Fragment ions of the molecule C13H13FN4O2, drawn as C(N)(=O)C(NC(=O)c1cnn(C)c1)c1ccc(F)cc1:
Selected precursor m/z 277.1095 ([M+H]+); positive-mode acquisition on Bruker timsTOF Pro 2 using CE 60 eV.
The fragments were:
68.013 181
74.015 71
77.040 39
81.045 175
82.029 999
83.028 127
83.060 32
95.030 337
95.039 112
97.045 698
98.071 23
101.039 51
109.040 542
122.039 63
124.056 535
126.065 94
150.031 100
150.036 61
